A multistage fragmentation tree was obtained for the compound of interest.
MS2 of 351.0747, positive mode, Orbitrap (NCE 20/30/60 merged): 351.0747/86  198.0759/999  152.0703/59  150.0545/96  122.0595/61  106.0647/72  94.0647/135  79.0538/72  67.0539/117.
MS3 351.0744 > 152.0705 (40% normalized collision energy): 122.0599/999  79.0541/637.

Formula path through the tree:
C16H16ClN2O5+ -(C8H6ClNO3)-> C8H10NO2+
ADDUCT: [M+H]+
FORMULA: C16H15ClN2O5
SMILES: O=C(Nc1cc2c(cc1Cl)OCO2)c1coc(C2CCOCC2)n1
